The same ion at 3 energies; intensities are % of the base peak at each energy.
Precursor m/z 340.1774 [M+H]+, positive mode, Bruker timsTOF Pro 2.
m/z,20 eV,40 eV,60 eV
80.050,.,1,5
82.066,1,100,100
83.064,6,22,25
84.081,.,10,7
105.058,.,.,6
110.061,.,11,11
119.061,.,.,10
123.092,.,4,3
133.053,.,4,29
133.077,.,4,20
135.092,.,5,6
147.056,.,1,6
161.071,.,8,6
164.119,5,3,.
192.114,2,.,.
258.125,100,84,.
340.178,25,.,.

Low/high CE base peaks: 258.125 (C14H16N3O2+) / 82.066 (C5H8N+).
1. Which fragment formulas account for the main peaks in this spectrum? 258.125 C14H16N3O2+; 133.077 C8H9N2+; 133.053 C6H5N4+; 110.061 C6H8NO+; 84.081 C5H10N+; 82.066 C5H8N+
2. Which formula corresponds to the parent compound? C18H21N5O2
3. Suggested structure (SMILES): C(C(=O)N1CC(=O)Nc2ccccc21)N1CCCC1c1nccn1C
4. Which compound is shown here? 4-{2-[2-(1-methyl-1H-imidazol-2-yl)pyrrolidin-1-yl]acetyl}-1,2,3,4-tetrahydroquinoxalin-2-one
